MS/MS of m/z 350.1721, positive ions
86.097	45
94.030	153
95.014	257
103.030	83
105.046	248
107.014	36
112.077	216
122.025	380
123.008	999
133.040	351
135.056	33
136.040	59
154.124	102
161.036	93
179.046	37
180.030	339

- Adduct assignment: [M+H]+
- Exact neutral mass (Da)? 349.1638
- Identify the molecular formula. C17H23N3O5
- Annotated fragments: 180.030 C8H6NO4+, 133.040 C7H5N2O+, 122.025 C6H4NO2+
- Structure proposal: CCCN1CCN(C(=O)c2cccn(CC(=O)O)c2=O)C(C)(C)C1=O
- Which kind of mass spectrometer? Bruker timsTOF Pro 2
- Which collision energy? 60 eV
- CCS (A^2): 183.1
